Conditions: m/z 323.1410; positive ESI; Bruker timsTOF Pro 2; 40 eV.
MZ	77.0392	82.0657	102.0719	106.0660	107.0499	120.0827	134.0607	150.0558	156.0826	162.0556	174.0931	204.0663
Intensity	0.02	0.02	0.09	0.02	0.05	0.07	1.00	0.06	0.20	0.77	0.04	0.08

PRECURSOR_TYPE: [M+H]+
Which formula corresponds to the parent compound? C16H19FN2O4
What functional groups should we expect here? amide; lactam; alcohol; benzene ring; pyrrolidine
SMILES: O=C1COc2ccccc2N1CCC(=O)N1CC(F)CC1CO
